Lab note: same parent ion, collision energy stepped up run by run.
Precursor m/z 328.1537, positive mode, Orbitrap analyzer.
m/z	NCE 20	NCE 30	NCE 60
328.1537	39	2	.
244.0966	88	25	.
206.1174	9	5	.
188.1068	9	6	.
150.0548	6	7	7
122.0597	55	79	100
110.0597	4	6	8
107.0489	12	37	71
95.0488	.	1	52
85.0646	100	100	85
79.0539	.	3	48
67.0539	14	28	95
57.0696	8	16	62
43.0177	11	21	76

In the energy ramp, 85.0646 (C5H9O+) starts as the base peak and 122.0597 (C7H8NO+) ends as it.
- Note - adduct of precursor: [M+H]+
- Formula: C19H21NO4
- Structure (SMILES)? C1(COc2cccc(NC(=O)COc3ccccc3)c2)CCCO1
